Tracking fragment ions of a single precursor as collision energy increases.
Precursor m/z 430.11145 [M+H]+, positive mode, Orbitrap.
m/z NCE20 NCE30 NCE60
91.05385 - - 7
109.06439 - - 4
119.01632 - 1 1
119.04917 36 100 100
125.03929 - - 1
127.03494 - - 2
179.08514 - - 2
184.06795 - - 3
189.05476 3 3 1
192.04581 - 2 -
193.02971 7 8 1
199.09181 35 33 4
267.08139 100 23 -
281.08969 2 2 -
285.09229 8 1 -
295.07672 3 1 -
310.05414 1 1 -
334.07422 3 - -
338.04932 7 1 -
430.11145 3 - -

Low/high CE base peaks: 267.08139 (C17H12FO2+) / 119.04917 (C8H7O+).
What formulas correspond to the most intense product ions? 267.08139 C17H12FO2+; 199.09181 C14H12F+; 119.04917 C8H7O+. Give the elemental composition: C22H20FNO5S. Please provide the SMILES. Cc1ccc(C(O)=C2C(=O)C(=O)N(C3CCS(=O)(=O)C3)C2c2ccccc2F)cc1.
